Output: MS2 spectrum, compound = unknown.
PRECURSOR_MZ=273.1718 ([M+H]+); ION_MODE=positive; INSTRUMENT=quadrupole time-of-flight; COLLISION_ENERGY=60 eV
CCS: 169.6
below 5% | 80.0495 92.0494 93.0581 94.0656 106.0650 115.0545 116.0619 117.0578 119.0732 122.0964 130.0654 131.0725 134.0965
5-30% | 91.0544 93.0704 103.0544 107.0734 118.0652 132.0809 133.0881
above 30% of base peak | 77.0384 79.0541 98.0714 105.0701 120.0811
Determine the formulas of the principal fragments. 120.0811 C8H10N+; 105.0701 C8H9+; 77.0384 C6H5+
m/z 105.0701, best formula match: C8H9+
Neutral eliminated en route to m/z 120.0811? C7H11N3O
Anything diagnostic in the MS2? 77.0384 = phenyl
What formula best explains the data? C15H20N4O
Inferred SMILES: Cc1ccc(NC(=O)CCn2nc(C)nc2C)c(C)c1
Molecule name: 3-(3,5-dimethyl-1H-1,2,4-triazol-1-yl)-N-(2,4-dimethylphenyl)propanamide
